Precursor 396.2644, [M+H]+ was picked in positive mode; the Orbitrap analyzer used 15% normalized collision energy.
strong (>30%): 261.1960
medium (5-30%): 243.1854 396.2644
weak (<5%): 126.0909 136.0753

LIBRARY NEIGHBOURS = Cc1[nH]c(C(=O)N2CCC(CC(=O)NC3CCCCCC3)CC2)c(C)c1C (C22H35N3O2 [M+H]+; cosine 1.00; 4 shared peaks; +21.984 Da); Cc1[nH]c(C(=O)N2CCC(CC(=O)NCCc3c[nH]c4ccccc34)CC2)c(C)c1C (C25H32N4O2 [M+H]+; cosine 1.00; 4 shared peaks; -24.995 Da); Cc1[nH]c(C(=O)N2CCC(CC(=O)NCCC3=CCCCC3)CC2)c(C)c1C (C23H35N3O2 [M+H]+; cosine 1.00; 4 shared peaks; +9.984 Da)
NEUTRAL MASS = 395.2573
FORMULA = C24H33N3O2
FRAGMENTS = 261.1960 C16H25N2O+; 243.1854 C16H23N2+; 136.0753 C8H10NO+
NAME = N-[(4-ethylphenyl)methyl]-2-[1-(3,4,5-trimethyl-1H-pyrrole-2-carbonyl)piperidin-4-yl]acetamide
SMILES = CCc1ccc(CNC(=O)CC2CCN(C(=O)c3[nH]c(C)c(C)c3C)CC2)cc1
